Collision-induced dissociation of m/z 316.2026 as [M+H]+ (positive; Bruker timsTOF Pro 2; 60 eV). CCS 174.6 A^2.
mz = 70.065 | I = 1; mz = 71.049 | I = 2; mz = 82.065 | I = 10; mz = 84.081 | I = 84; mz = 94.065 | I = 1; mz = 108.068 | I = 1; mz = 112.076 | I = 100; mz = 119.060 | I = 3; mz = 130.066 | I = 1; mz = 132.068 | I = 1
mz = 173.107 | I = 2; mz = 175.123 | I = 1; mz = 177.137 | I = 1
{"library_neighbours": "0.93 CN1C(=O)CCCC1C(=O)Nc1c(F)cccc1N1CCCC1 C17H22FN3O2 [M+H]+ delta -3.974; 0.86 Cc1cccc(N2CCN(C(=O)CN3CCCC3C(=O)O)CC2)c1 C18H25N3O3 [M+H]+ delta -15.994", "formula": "C18H25N3O2", "fragments": "112.076 C6H10NO+, 84.081 C5H10N+, 82.065 C5H8N+", "smiles": "CN1C(=O)CCCC1C(=O)Nc1ccccc1N1CCCCC1", "name": "1-methyl-6-oxo-N-[2-(piperidin-1-yl)phenyl]piperidine-2-carboxamide"}
